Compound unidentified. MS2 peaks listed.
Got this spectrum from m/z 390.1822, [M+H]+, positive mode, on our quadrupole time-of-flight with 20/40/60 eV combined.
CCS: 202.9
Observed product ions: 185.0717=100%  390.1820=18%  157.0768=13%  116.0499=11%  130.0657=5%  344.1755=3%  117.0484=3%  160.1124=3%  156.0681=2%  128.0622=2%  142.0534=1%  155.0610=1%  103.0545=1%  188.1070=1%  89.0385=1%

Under [M+H]+, neutral M equals 390.1822 - 1.0073 = 389.1749 Da.
Only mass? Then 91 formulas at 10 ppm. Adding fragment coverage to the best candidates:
C20H24FN3O4 -0.4 ppm, 94%
C10H22F3N9O4 +0.6 ppm, 73%
C16H23N9OS +0.8 ppm, 96%
C23H23N3O3 +2.5 ppm, 94%
Tie-break: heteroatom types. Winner C23H23N3O3 (+2.5 ppm, RDBE 14); runner-up C16H23N9OS needs more element kinds.
Product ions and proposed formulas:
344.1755 C22H22N3O+, loss of formic acid (or H2O + CO) (CH2O2)
185.0717 C11H9N2O+, loss of C12H15NO2
157.0768 C10H9N2+, loss of C13H15NO3
130.0657 C9H8N+, loss of C14H16N2O3
116.0499 C8H6N+, loss of C15H18N2O3
Each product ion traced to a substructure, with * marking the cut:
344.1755 *C1(c2ccccc2)CCN(C(=O)c2ccc(-n3nccc3C)cc2)CC1
185.0717 *C(=O)c1ccc(-n2nccc2C)cc1
157.0768 *c1ccc(-n2nccc2C)cc1
With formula C23H23N3O3, the structure that explains the spectrum is Cc1ccnn1-c1ccc(C(=O)N2CCC(C(=O)O)(c3ccccc3)CC2)cc1.
